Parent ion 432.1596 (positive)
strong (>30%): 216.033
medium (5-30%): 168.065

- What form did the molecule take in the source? [M+H]+
- Predicted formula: C21H25N3O5S
- Can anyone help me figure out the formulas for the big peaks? 216.033 C8H10NO4S+
- Detected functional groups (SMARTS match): ester, amide, sulfonamide, benzene ring, pyrrolidine
- Structure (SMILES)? CCOC(=O)c1cc(S(=O)(=O)N2CCCC2C(=O)N2CCc3ccccc32)cn1C
- Identified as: ETHYL 4-{[2-(2,3-DIHYDRO-1H-INDOLE-1-CARBONYL)PYRROLIDIN-1-YL]SULFONYL}-1-METHYL-1H-PYRROLE-2-CARBOXYLATE
- Which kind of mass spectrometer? Orbitrap ID-X
- Collision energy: 45% (normalized)
